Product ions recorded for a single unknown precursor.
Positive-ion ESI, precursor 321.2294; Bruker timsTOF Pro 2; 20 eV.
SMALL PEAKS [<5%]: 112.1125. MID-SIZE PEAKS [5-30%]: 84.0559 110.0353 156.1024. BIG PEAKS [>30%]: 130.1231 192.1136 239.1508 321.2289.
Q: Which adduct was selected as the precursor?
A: [M+H]+
Q: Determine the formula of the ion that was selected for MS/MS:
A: C17H29N4O2+
Q: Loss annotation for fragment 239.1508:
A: C6H10
Q: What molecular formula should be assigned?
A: C17H28N4O2
Q: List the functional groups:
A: alcohol; urea; pyrazole
Q: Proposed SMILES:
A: O=C(Nc1ccn(C2CCCCC2)n1)N1CCCC(CO)CC1
